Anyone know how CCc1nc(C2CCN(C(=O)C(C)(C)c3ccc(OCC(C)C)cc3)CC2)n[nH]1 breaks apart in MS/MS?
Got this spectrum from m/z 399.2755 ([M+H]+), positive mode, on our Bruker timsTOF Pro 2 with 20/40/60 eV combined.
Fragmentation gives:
> (95.0501 4) = C6H7O+
> (107.0500 25) = C7H7O+
> (135.0815 100) = C9H11O+
> (181.1457 11) = C9H17N4+
> (191.1441 65) = C13H19O+
> (399.2758 58) = C23H35N4O2+
Collision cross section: 203.9
